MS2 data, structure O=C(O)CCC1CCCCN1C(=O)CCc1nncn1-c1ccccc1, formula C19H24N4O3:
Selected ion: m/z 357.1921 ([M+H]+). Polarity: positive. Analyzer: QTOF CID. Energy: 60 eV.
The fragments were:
mz[77.0390]=13
mz[91.0547]=7
mz[92.0497]=5
mz[104.0501]=7
mz[117.0706]=10
mz[118.0653]=6
mz[119.0610]=6
mz[128.0500]=10
mz[130.0659]=11
mz[131.0613]=53
mz[143.0733]=5
mz[145.0764]=4
mz[146.0721]=66
mz[158.0719]=49
mz[172.0874]=100
mz[200.0823]=64
